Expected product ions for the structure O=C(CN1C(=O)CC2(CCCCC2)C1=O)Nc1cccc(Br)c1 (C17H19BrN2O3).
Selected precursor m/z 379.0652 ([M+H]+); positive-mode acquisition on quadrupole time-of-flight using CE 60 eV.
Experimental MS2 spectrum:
Peak,mz,Abundance
1,67.055,23
2,77.039,3
3,79.055,9
4,81.070,12
5,91.055,5
6,93.070,7
7,95.086,100
8,107.049,3
9,107.086,6
10,109.065,13
11,109.102,26
12,110.097,5
13,123.081,18
14,124.112,4
15,134.097,3
16,135.081,2
17,152.107,12
CCS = 187.0
